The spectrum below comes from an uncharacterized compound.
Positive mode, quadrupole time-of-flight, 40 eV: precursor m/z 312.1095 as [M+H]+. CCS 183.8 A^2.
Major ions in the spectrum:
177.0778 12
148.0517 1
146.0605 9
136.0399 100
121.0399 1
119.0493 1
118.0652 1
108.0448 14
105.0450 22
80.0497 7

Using [M+H]+, the arithmetic 312.1095 - 1.0073 gives 311.1022 Da for M.
For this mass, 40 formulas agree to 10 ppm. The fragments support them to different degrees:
C15H13N5O3 +1.2 ppm, 100%
C12H14FN5O4 -2.4 ppm, 100%
C10H14ClN9O +4.0 ppm, 100%
Tied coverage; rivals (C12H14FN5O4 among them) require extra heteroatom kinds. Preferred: C15H13N5O3, +1.2 ppm, RDBE 12.
Product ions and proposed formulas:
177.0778 C8H9N4O+, loss of C7H5NO2
136.0399 C7H6NO2+, loss of C8H8N4O
108.0448 C6H6NO+, loss of C9H8N4O2
105.0450 C6H5N2+, loss of C9H9N3O3
80.0497 C5H6N+, loss of C10H8N4O3
Substructure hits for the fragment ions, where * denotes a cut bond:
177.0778 *NCc1nc(-c2cccnc2)no1
136.0399 *C(=O)c1ccc(C)[nH]c1=O
108.0448 *c1ccc(C)[nH]c1=O
80.0497 *c1cccnc1
So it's Cc1ccc(C(=O)NCc2nc(-c3cccnc3)no2)c(=O)[nH]1, which fits C15H13N5O3.
